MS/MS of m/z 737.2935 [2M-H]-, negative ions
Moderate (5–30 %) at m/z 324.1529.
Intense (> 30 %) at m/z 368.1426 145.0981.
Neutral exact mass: 369.1500. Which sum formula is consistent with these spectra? C17H21F2N3O4. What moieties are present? carboxylic acid, amide, lactam, tertiary amine, benzene ring, aryl fluoride. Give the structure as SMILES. CN(C)CCN(CC(=O)O)C(=O)C1CCN(c2ccc(F)c(F)c2)C1=O. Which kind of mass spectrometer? Bruker timsTOF Pro 2. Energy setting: 20/40/60 eV combined. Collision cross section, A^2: 268.6.
